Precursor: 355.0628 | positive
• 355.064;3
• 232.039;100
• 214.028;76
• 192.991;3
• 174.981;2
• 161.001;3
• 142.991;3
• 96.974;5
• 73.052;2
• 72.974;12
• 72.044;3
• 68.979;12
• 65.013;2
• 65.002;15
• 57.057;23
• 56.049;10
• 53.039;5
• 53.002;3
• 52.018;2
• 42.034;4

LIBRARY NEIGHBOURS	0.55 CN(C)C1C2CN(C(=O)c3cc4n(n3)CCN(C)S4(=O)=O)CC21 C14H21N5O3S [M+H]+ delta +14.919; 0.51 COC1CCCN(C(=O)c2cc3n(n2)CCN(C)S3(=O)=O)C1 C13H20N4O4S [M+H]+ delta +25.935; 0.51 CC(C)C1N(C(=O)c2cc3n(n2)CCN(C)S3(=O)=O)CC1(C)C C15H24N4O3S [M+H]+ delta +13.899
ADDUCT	[M+H]+
NEUTRAL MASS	354.0553
FORMULA	C14H15ClN4O3S
PRECURSOR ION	C14H16ClN4O3S+
FRAGMENTS	214.028 C7H8N3O3S+; 57.057 C3H7N+; 56.049 C3H6N+; 42.034 C2H4N+
SMILES	Cc1ccc(Cl)cc1NC(=O)c1cc2n(n1)CCN(C)S2(=O)=O
INSTRUMENT	Orbitrap ID-X, MSn scans merged into one pseudo-MS2
COLLISION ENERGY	NCE 20/30/40/60 merged
